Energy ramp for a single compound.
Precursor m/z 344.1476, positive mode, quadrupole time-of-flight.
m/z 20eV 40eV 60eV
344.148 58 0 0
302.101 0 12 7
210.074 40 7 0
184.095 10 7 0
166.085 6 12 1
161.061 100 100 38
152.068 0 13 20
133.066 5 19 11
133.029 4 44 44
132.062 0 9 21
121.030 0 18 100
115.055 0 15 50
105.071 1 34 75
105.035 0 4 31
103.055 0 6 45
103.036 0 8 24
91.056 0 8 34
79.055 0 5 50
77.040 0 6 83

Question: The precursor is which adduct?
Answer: [M+H]+
Question: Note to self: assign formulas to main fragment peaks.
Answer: 302.101 C14H15F3NO3+, 210.074 C8H11F3NO2+, 166.085 C7H11F3N+, 152.068 C6H9F3N+, 132.062 C6H8F2N+, 115.055 C6H8FO+, 103.055 C5H8FO+, 103.036 C5H5F2+
Question: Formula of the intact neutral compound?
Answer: C17H20F3NO3
Question: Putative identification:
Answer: 4-methoxy-1-[2-(prop-2-en-1-yloxy)benzoyl]-4-(trifluoromethyl)piperidine
Question: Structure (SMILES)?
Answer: C=CCOc1ccccc1C(=O)N1CCC(OC)(C(F)(F)F)CC1
